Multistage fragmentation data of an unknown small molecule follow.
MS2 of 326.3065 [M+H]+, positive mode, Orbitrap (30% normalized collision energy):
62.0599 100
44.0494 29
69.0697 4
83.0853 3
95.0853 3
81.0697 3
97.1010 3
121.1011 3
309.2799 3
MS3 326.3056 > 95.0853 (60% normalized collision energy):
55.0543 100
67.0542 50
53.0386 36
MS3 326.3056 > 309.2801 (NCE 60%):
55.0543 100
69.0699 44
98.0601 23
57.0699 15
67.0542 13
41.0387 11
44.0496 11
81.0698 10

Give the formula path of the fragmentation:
C20H40NO2+ -(C13H29NO2)-> C7H11+
C20H40NO2+ -(H3N)-> C20H37O2+
Question: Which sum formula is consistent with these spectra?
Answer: C20H39NO2
Question: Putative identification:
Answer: n-oleoylethanolamine
Question: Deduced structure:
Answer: CCCCCCCCC=CCCCCCCCC(=O)NCCO
